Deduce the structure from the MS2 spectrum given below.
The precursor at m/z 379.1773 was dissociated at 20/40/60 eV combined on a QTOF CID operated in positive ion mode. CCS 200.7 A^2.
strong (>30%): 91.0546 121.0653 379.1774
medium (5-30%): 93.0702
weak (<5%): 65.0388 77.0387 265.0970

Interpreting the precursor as [M+H]+ gives M = 379.1773 - 1.0073, i.e. 378.1700 Da.
Of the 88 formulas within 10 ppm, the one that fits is C21H22N4O3 (+2.2 ppm, RDBE 13).
What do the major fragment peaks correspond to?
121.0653 C8H9O+, loss of C13H14N4O2
93.0702 C7H9+, loss of C14H14N4O3
91.0546 C7H7+, loss of C14H16N4O3; benzyl/tropylium
Structural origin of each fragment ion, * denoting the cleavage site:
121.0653 *Cc1ccccc1OC
93.0702 *Cc1ccccc1*
91.0546 *Cc1ccccc1*
Hit: 1-{1-[(2-methoxyphenyl)methyl]-1H-1,3-benzodiazole-5-carbonyl}-3-methylazetidine-3-carboxamide, C21H22N4O3, COc1ccccc1Cn1cnc2cc(C(=O)N3CC(C)(C(N)=O)C3)ccc21
